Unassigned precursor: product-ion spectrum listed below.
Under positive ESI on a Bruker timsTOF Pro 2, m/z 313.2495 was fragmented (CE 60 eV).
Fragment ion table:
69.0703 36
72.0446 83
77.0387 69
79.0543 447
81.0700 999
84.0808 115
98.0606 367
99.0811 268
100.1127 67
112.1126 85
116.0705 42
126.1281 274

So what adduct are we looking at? [M+H]+
Chemical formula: C17H32N2O3
Output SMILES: CC1CCN(CCNC(=O)C(C)OCC2CCCCO2)CC1
